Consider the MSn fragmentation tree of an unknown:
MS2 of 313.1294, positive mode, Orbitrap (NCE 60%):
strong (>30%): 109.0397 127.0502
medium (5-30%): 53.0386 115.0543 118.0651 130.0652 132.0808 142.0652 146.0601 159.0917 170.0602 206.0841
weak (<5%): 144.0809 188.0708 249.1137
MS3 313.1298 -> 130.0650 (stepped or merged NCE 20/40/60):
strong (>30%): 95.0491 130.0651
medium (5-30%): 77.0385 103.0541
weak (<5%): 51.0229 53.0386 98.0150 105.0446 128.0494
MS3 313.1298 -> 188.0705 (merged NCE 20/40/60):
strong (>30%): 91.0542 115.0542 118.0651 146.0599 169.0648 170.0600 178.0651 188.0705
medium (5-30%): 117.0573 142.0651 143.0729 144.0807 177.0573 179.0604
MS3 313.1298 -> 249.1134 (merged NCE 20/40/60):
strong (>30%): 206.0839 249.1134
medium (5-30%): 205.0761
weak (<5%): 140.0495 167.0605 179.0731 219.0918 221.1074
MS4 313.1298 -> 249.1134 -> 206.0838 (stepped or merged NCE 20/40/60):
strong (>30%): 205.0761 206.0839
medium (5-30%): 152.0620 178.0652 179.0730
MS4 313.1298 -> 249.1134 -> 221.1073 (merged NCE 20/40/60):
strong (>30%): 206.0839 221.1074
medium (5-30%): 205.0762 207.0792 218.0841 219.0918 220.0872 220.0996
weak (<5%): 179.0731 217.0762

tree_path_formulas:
C16H17N4O3+ -(C7H9N3O3)-> C9H8N+
C16H17N4O3+ -(C5H7N3O)-> C11H10NO2+
C16H17N4O3+ -(CH4O3)-> C15H13N4+ -(CH3N2)-> C14H10N2+
C16H17N4O3+ -(CH4O3)-> C15H13N4+ -(N2)-> C15H13N2+
- Fragmented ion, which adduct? [M+H]+
- Which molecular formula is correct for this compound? C16H16N4O3
- Canonical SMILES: Cc1cc(C(=O)NC(Cc2c[nH]c3ccccc23)C(=O)O)n[nH]1
